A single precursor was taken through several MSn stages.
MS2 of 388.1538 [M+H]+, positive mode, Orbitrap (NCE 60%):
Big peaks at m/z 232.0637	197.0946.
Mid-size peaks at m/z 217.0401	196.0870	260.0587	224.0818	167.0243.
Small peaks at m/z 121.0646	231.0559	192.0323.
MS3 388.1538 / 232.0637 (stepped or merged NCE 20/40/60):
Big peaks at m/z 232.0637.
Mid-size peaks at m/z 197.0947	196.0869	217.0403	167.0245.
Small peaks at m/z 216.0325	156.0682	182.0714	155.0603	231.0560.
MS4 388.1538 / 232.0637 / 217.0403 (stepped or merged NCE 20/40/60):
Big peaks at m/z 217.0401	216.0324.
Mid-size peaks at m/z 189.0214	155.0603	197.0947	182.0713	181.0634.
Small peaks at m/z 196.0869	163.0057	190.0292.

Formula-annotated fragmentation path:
C19H23ClN5O2+, minus C7H12N2O2 gives C12H11ClN3+, minus CH3 gives C11H8ClN3+
Deduce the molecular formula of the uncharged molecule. C19H22ClN5O2. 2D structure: c1(Nc2nc(C)cc(C)n2)ccc(Cl)c(C(=O)N(C)C2CCN(C)C2=O)c1.
